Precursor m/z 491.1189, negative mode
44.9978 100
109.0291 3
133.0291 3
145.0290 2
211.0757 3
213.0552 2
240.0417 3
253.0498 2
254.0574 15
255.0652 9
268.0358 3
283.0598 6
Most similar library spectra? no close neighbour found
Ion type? [M+HCOO]-
Mass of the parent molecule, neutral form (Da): 446.1213
Candidate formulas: C22H22O10 (-1.3 ppm), C19H28ClN2O4PS (+2.5 ppm), C18H24ClFN4O4S (+3.6 ppm); 156 CHNOPSFCl formulas within 5 ppm
Molecular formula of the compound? C22H22O10
Identify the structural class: Furanoisoflavonoids
NPClassifier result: Shikimates and Phenylpropanoids > Isoflavonoids
Substructure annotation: alcohol, glycoside, benzene ring
Identify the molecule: Trifolirhizin
Inferred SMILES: OCC1OC(Oc2ccc3c(c2)OCC2c4cc5c(cc4OC32)OCO5)C(O)C(O)C1O
Which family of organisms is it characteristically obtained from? Fabaceae
MS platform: Orbitrap ID-X
CE: 60% (normalized)
